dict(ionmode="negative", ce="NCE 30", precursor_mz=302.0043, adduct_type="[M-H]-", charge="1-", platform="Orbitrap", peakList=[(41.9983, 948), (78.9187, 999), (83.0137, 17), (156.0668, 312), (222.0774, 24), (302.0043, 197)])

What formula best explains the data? C11H14BrNO4. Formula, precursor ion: C11H13BrNO4-. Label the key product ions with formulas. 156.0668 C7H10NO3-; 78.9187 Br-; 41.9983 CNO-. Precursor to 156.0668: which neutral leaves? C4H3BrO. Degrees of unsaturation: 5. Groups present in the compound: amide; alcohol; furan; aryl bromide. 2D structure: O=C(NCC1(O)CCOCC1)c1ccc(Br)o1.
